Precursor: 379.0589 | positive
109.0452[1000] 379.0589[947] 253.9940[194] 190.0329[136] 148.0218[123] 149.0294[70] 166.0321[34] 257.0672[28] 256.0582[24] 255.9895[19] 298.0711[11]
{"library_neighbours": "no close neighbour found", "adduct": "[M+H]+", "formula": "C17H15FN2O3S2", "diagnostic_ions": "109.0452 = fluorobenzyl", "smiles": "O=C(CS(=O)(=O)Cc1nc2ccccc2s1)NCc1ccc(F)cc1", "instrument": "Bruker timsTOF Pro 2", "collision_energy": "20 eV", "ccs": "180.1"}
